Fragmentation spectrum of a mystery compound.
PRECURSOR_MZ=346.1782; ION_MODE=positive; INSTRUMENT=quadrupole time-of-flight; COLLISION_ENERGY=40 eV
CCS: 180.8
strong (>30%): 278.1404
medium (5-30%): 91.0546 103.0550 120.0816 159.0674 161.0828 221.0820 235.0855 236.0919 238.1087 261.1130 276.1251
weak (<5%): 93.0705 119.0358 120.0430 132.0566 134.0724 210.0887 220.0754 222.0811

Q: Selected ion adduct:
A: [M+H]+
Q: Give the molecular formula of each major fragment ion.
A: 278.1404 C16H16N5+, 276.1251 C16H14N5+, 238.1087 C13H12N5+, 221.0820 C13H9N4+, 161.0828 C8H9N4+, 159.0674 C8H7N4+, 120.0816 C8H10N+, 103.0550 C8H7+
Q: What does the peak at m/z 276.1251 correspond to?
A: C16H14N5+
Q: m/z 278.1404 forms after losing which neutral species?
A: C3H4N2
Q: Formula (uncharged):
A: C19H19N7
Q: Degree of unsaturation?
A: 14
Q: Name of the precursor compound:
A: 9-cyclopropyl-N-({2-[(1H-imidazol-1-yl)methyl]phenyl}methyl)-9H-purin-6-amine
Q: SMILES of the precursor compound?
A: c1ccc(Cn2ccnc2)c(CNc2ncnc3c2ncn3C2CC2)c1
